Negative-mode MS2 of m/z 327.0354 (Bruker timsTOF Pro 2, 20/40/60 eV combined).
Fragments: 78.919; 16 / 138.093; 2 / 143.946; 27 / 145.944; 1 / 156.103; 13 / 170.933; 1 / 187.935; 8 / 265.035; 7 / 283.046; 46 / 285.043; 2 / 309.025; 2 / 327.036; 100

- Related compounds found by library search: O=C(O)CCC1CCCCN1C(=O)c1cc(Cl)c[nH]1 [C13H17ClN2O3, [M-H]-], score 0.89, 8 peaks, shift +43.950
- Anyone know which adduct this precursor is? [M-H]-
- Neutral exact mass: 328.0423
- Best-fit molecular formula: C13H17BrN2O3
- Main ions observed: 283.046 C12H16BrN2O-; 265.035 C12H14BrN2-; 156.103 C8H14NO2-; 143.946 C4H3BrN-; 78.919 Br-
- What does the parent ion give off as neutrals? CO2 (carbon dioxide) to 283.046
- SMILES: C(=O)(c1cc(Br)c[nH]1)N1CCCCC1CCC(=O)O
